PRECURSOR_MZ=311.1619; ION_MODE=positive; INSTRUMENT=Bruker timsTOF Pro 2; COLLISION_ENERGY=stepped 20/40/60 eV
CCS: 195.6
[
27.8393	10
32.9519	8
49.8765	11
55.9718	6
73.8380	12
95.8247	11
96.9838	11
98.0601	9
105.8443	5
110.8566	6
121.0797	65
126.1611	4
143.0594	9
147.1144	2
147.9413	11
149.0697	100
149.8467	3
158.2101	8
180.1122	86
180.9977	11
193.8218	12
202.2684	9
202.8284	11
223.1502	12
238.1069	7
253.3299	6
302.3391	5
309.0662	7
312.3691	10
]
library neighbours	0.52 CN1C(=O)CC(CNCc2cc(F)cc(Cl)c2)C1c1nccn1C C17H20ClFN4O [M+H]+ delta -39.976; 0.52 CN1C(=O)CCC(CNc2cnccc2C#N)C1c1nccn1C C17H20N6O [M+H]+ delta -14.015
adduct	[M+H]+
formula	C16H18N6O
fragments	238.1069 C13H12N5+, 180.1122 C9H14N3O+, 149.0697 C8H9N2O+, 143.0594 C9H7N2+, 98.0601 C5H8NO+
smiles	CN1C(=O)CC(CNc2ccc(C#N)nc2)C1c1nccn1C
